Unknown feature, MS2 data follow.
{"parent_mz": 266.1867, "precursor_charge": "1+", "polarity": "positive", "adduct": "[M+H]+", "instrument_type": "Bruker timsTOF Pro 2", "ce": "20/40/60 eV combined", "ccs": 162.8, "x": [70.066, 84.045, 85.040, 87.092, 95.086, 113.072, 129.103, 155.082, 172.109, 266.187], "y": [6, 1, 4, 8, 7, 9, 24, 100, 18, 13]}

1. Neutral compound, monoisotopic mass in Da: 265.1790
2. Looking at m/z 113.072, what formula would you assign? C5H9N2O+
3. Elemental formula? C14H23N3O2
4. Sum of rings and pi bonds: 5
5. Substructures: amide; urea; pyrrolidine
6. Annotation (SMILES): N1(C(=O)NCC2=CCCCC2)CCC(NC(C)=O)C1
